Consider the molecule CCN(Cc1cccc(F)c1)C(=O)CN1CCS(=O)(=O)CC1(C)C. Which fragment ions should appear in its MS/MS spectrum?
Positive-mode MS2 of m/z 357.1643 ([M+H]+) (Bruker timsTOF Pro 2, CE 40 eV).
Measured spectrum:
176.0747:999[C7H14NO2S+] 154.1034:155[C9H13FN+] 120.0119:131[C3H6NO2S+] 110.0971:181[C7H12N+] 109.0454:289[C7H6F+] 104.0171:184[C3H6NOS+] 96.0814:141[C6H10N+]
